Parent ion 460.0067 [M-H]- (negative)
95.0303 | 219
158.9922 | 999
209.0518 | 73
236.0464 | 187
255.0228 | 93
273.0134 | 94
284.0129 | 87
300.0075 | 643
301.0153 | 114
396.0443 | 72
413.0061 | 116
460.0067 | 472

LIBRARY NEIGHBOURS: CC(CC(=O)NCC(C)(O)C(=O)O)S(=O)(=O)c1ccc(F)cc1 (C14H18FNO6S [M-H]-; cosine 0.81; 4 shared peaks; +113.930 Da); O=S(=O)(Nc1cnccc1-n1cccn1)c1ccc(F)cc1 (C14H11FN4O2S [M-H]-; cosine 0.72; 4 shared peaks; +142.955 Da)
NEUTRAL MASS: 461.0152
CANDIDATE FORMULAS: C19H12FN3O6S2 (-2.6 ppm), C22H6ClF2N5O3 (+2.7 ppm), C10H15ClF3N3O10S (+4.6 ppm); 192 CHNOPSFCl formulas within 5 ppm
FORMULA: C19H12FN3O6S2
GROUPS: sulfone, nitrile, nitro, benzene ring, aryl fluoride
SMILES: N#CC(=Cc1cccn1S(=O)(=O)c1cccc([N+](=O)[O-])c1)S(=O)(=O)c1ccc(F)cc1
NAME: AMZ30
INSTRUMENT: Orbitrap ID-X
COLLISION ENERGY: 45% (normalized)
